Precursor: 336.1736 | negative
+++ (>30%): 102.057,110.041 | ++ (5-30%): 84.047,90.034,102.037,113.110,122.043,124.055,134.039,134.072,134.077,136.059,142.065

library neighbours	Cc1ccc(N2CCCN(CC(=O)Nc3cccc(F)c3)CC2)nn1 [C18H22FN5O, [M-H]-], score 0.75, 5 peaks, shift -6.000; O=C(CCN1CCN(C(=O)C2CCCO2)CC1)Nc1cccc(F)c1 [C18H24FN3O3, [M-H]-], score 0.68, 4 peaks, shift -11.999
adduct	[M-H]-
formula	C17H24FN3O3
precursor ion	C17H23FN3O3-
smiles	CC(C(=O)N(C)C(C)C(=O)O)N1CCN(c2ccc(F)cc2)CC1
instrument	Bruker timsTOF Pro 2
collision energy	60 eV
ccs	183.2
